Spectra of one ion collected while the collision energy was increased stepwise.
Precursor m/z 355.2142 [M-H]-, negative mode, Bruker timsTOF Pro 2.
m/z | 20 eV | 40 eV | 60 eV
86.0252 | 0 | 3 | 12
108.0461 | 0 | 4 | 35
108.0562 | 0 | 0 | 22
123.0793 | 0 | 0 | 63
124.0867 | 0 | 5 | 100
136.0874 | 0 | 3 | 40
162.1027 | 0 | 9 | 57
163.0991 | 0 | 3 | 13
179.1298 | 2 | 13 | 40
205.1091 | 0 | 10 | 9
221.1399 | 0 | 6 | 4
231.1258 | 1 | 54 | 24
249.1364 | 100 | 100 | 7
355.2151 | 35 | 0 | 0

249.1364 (C12H17N4O2-) dominates at low energy and 124.0867 (C6H10N3-) at high energy.
Fragments: 249.1364 C12H17N4O2-; 231.1258 C12H15N4O-; 205.1091 C10H13N4O-; 179.1298 C9H15N4-; 163.0991 C8H11N4-; 162.1027 C9H12N3-; 136.0874 C7H10N3-; 124.0867 C6H10N3-
Formula: C20H28N4O2
Name: 2-hydroxy-2-methyl-3-phenyl-N-[2-(propan-2-yl)-5H,6H,7H,8H-[1,2,4]triazolo[1,5-a]pyridin-6-yl]butanamide
Smiles: CC(C)c1nc2n(n1)CC(NC(=O)C(C)(O)C(C)c1ccccc1)CC2
